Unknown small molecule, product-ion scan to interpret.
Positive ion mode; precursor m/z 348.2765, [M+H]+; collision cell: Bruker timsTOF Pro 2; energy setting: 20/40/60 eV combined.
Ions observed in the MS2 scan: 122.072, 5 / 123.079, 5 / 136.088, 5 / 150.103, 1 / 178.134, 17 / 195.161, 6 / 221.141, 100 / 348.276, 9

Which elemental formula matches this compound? C19H33N5O. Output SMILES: CC1CCCC(NC(=O)NCCCc2nnc3n2CCCCC3)CC1.
